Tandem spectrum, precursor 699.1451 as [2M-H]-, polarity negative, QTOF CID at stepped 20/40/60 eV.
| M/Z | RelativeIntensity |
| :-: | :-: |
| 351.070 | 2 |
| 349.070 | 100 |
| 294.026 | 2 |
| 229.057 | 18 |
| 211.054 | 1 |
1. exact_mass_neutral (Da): 350.0759
2. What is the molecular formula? C16H18N2O3S2
3. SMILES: O=C(CCc1ccsc1)Nc1cccc(S(=O)(=O)NC2CC2)c1
